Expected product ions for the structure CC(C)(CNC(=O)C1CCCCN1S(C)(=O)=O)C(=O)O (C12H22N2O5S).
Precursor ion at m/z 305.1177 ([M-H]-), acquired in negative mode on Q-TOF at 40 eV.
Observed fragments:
63.9627,0.12 O2S- / 78.9860,1.00 CH3O2S- / 87.0441,0.03 C4H7O2- / 116.0708,0.06 C5H10NO2- / 125.0712,0.11 C6H9N2O- / 127.0875,0.47 C6H11N2O- / 188.0377,0.04 C7H10NO3S- / 225.1236,0.04 C11H17N2O3- / 227.1413,0.30 C11H19N2O3-
Ion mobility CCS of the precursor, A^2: 168.2
